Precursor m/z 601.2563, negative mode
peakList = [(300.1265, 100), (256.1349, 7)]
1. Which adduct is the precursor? [2M-H]-
2. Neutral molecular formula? C17H19NO4
3. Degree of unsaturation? 9
4. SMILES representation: C(c1ccccc1)C(C)(C)C(=O)NCc1ccc(C(=O)O)o1
5. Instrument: Bruker timsTOF Pro 2
6. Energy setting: 20 eV
7. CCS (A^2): 240.8
